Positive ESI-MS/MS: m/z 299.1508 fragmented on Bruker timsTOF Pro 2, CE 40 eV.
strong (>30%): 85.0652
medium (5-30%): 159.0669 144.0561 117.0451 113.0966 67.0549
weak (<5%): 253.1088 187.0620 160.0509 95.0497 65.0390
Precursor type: [M+H]+
Based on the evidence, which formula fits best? C16H18N4O2
Deduced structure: CCOC1(c2nc(-c3nccc4[nH]ccc34)no2)CCCC1
